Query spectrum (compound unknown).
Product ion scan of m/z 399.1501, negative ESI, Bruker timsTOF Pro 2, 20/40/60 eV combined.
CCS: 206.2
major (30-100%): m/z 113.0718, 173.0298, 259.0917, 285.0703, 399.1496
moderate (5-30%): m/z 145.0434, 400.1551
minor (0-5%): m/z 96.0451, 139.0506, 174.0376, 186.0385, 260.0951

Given [M-H]-, one obtains M = 399.1501 + 1.0073 = 400.1574 Da.
Formula: C20H24N4O3S, +1.2 ppm, RDBE 11 (one of 129 candidates at 10 ppm).
Interpreting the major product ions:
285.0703 C15H13N2O2S-, loss of C5H10N2O
259.0917 C14H15N2OS-, loss of C6H8N2O2
174.0376 C10H8NS-, loss of C10H15N3O3
139.0506 C6H7N2O2-, loss of C14H16N2OS
113.0718 C5H9N2O-, loss of C15H14N2O2S
The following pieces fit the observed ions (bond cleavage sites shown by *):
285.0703 *C(=O)Cc1sc(N2CCOCC2)nc1-c1ccccc1
259.0917 *Cc1sc(N2CCOCC2)nc1-c1ccccc1
174.0376 *Cc1sc(*)nc1-c1ccccc1
139.0506 *C(=O)N1CCCC1C(N)=O
ID: NC(=O)C1CCCN1C(=O)Cc1sc(N2CCOCC2)nc1-c1ccccc1  FORMULA: C20H24N4O3S
